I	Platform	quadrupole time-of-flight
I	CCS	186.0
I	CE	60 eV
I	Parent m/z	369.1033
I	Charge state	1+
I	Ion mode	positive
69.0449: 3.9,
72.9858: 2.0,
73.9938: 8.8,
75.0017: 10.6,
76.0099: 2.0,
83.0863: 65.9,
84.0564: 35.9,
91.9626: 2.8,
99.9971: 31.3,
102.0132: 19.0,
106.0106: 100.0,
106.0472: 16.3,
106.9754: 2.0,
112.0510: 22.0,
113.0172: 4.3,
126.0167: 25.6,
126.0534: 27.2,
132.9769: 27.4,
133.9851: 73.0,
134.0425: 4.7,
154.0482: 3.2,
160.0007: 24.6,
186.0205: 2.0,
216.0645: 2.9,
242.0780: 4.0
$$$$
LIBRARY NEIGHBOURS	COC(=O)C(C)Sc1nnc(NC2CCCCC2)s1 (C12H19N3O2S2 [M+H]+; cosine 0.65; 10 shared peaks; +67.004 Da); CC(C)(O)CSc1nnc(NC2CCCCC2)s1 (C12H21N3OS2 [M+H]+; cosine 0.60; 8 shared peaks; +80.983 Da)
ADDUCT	[M+H]+
FORMULA	C13H19F3N4OS2
FRAGMENTS	133.9851 C2H4N3S2+; 106.0106 C3H2F2NO+; 83.0863 C6H11+
GROUPS	amide; thioether; trifluoromethyl
SMILES	CC(Sc1nnc(NC2CCCCC2)s1)C(=O)NCC(F)(F)F
NAME	2-{[5-(cyclohexylamino)-1,3,4-thiadiazol-2-yl]sulfanyl}-N-(2,2,2-trifluoroethyl)propanamide
